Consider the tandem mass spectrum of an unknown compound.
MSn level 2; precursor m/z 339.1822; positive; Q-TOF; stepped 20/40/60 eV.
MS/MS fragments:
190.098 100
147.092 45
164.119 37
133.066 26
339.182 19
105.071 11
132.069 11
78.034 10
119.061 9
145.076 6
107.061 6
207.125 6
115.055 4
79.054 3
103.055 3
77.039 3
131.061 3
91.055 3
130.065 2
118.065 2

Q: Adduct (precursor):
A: [M+H]+
Q: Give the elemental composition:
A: C19H22N4O2
Q: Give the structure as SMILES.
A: O=C(NC1CCN(c2ccccn2)C1)NC1c2ccccc2CC1O
